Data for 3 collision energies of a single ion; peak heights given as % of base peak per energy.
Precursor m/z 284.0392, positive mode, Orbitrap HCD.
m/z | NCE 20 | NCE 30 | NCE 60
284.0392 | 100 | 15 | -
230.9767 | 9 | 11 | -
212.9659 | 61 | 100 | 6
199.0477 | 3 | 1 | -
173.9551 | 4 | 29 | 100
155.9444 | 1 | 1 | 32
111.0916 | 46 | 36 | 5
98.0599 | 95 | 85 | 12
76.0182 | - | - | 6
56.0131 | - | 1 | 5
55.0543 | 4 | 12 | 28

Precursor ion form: [M+H]+
Fragmentation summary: 212.9659 C7H6BrN2O+; 155.9444 C5H3BrN+; 111.0916 C6H11N2+; 98.0599 C5H8NO+; 55.0543 C4H7+
Formula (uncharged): C11H14BrN3O
2D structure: N(C)(C(=O)N1CCCC1)c1ccc(Br)cn1
